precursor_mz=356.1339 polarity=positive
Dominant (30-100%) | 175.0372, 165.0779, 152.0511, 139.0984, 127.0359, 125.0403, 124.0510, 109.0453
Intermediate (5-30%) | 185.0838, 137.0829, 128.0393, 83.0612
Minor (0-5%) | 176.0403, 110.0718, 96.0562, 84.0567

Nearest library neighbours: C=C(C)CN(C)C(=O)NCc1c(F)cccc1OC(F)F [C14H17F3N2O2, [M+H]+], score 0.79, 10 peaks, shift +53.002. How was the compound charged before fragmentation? [M+H]+. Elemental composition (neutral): C15H16F3N5O2. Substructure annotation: urea, benzene ring, aryl fluoride. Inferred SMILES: Cc1nc2n(n1)CCN(C(=O)NCc1c(F)cccc1OC(F)F)C2. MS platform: Bruker timsTOF Pro 2. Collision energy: 40 eV. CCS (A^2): 176.3.
